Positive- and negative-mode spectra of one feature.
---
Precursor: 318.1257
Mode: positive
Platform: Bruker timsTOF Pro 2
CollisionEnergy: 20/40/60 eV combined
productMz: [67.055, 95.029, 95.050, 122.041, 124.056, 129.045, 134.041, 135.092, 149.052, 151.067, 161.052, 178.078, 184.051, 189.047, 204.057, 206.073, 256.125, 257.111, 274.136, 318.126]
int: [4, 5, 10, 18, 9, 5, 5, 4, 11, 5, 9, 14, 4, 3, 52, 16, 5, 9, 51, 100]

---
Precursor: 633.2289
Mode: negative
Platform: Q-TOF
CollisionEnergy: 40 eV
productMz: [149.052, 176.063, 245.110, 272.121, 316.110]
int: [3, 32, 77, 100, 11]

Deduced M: 317.1184 from 318.1257 as [M+H]+, 317.1181 from 633.2289 as [2M-H]-.
1. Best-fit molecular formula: C16H16FN3O3
2. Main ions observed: from the [2M-H]- precursor, 316.110 C16H15FN3O3-; 272.121 C15H15FN3O-; 176.063 C9H7FN3-
3. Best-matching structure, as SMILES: O=C(O)C1(C(=O)Nc2cnn(-c3ccccc3F)c2)CCCC1
